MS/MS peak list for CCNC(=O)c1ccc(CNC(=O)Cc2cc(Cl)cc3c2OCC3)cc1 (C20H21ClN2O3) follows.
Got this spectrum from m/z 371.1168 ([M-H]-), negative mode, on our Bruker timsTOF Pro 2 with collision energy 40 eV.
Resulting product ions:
No., m/z (Th), Int.
1, 104.0500, 2
2, 167.0275, 100
3, 193.0065, 31
4, 210.0336, 14
CCS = 184.3
